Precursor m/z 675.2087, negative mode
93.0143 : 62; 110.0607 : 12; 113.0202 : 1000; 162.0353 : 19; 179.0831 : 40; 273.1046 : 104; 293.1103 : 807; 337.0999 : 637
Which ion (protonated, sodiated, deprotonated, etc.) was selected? [2M-H]-. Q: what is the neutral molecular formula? C16H16F2N2O4. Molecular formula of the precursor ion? C32H31F4N4O8-. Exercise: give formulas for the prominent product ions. 273.1046 C15H14FN2O2-, 179.0831 C9H11N2O2-, 93.0143 C6H2F-. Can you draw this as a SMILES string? O=C(c1c(F)cccc1F)N1CCN(C(=O)C2(C(=O)O)CC2)CC1. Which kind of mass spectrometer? Bruker timsTOF Pro 2. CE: 40 eV. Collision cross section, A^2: 238.8.
